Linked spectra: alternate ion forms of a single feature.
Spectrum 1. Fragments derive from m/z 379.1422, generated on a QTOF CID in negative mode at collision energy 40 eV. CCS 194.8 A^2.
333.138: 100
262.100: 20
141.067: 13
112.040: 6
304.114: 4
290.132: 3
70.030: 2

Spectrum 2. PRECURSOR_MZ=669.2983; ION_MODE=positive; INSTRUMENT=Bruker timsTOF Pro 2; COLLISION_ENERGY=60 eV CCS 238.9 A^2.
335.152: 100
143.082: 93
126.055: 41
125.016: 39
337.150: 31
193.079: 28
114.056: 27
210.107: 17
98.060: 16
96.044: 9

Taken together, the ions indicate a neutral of 334.1440 from 379.1422 as [M+HCOO]-, 334.1455 from 669.2983 as [2M+H]+.
Q: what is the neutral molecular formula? C18H23ClN2O2. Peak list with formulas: from the [M+HCOO]- precursor, 333.138 C18H22ClN2O2-; 304.114 C17H19ClNO2-; 262.100 C15H17ClNO-; 141.067 C6H9N2O2-; 112.040 C5H6NO2-. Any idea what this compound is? N-[3-(3-chlorophenyl)cyclohexyl]-6-oxopiperidine-3-carboxamide. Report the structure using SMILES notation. O=C1CCC(C(=O)NC2CCCC(c3cccc(Cl)c3)C2)CN1.
